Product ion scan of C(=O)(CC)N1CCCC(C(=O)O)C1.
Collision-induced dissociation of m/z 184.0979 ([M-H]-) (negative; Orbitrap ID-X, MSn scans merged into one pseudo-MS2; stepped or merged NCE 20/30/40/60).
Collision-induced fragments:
41.998	16
72.045	68
128.072	97
140.108	100
184.098	71
